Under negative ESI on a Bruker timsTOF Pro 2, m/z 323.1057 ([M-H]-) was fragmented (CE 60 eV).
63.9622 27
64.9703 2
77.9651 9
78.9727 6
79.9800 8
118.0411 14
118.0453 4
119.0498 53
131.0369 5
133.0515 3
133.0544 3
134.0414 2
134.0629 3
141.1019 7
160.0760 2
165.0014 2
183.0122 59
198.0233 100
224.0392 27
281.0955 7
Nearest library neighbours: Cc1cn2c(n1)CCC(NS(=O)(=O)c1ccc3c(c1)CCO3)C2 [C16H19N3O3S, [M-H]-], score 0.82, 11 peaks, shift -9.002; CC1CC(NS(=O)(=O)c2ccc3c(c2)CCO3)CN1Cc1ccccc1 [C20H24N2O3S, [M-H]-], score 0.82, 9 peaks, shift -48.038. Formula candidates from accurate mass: C11H13F5N6 (+2.4 ppm), C12H22Cl2N4O2 (+3.1 ppm), C15H20N2O4S (-4.3 ppm), C15H18ClFN4O (-7.2 ppm), C10H15F3N6O3 (-8.6 ppm); 59 CHNOPSFCl formulas within 10 ppm. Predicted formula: C15H20N2O4S. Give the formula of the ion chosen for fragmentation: C15H19N2O4S-. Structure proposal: CC(=O)N1CCC(NS(=O)(=O)c2ccc3c(c2)CCO3)CC1.
